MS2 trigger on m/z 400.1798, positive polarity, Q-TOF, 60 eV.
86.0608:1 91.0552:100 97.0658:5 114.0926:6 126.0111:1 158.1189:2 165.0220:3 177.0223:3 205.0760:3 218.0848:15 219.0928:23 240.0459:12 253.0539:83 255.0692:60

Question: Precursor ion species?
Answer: [M+H]+
Question: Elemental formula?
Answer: C22H26ClN3O2
Question: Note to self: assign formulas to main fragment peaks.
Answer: 255.0692 C15H12ClN2+; 253.0539 C15H10ClN2+; 205.0760 C14H9N2+; 177.0223 C9H6ClN2+; 114.0926 C6H12NO+; 97.0658 C6H9O+; 91.0552 C7H7+
Question: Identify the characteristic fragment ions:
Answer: 91.0552 = benzyl/tropylium
Question: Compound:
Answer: (4-{[(1-benzyl-5-chloro-1H-1,3-benzodiazol-2-yl)methyl](methyl)amino}oxan-4-yl)methanol
Question: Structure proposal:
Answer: CN(Cc1nc2cc(Cl)ccc2n1Cc1ccccc1)C1(CO)CCOCC1
